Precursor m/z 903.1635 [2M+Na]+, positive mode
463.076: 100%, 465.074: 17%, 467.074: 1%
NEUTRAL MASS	440.0864
FORMULA	C22H20N2O4S2
INSTRUMENT	Bruker timsTOF Pro 2
COLLISION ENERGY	40 eV
CCS	275.5
